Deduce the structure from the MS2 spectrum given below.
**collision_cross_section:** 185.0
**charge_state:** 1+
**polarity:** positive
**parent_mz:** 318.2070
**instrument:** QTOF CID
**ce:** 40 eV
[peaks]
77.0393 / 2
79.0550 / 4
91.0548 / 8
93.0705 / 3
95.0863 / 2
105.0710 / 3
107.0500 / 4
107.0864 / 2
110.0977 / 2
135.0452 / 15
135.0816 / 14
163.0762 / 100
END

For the [M+H]+ case the neutral comes to 318.2070 - 1.0073 = 317.1997 Da.
Entry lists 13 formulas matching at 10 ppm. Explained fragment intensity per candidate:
C12H27N7OS -0.2 ppm, 27%
C19H27NO3 +2.0 ppm, 100%
C14H28ClN5O +4.7 ppm, 81%
C13H28N5O2P +5.2 ppm, 91%
C19H27NO3 (+2.0 ppm, RDBE 7) gives the best fit to the product ions.
Subformula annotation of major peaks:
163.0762 C10H11O2+, loss of C9H17NO
135.0816 C9H11O+, loss of C10H17NO2
135.0452 C8H7O2+, loss of C11H21NO
107.0500 C7H7O+, loss of C12H21NO2
91.0548 C7H7+, loss of C12H21NO3
79.0550 C6H7+, loss of C13H21NO3
Fragmentation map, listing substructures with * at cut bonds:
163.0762 *C(=O)c1ccc(C)c(OCC)c1
135.0816 *c1ccc(C)c(OCC)c1
135.0452 *Oc1cc(C(*)=O)ccc1C
107.0500 *Oc1cc(*)ccc1C
Result: 1-(3-ethoxy-4-methylbenzoyl)-3-(oxan-4-yl)pyrrolidine | C19H27NO3 | CCOc1cc(C(=O)N2CCC(C3CCOCC3)C2)ccc1C
Exact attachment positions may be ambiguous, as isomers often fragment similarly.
